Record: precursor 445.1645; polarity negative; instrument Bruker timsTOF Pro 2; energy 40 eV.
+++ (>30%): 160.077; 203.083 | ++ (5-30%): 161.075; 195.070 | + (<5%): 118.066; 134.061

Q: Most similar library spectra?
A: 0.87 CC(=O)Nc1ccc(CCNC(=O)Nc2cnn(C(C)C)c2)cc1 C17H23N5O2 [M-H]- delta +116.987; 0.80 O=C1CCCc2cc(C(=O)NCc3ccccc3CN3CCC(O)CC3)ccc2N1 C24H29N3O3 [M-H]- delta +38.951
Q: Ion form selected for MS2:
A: [M+HCOO]-
Q: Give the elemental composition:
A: C21H25ClN4O2
Q: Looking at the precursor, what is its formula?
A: C22H26ClN4O4-
Q: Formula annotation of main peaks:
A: 203.083 C11H11N2O2-, 195.070 C10H12ClN2-, 160.077 C10H10NO-, 134.061 C8H8NO-
Q: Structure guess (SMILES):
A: CC(=O)Nc1cccc(C(C)NC(=O)N2CCN(c3cccc(Cl)c3)CC2)c1
Q: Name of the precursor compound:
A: 4-(3-chlorophenyl)-N-[1-(3-acetamidophenyl)ethyl]piperazine-1-carboxamide
